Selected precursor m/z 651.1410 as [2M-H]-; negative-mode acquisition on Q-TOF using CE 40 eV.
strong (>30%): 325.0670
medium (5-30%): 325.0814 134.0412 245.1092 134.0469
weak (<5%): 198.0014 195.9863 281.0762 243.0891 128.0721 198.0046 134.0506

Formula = C14H15FN2O4S
Fragments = 134.0412 C8H5FN-
Smiles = N#Cc1cc(F)ccc1CS(=O)(=O)N1CCCCC1C(=O)O
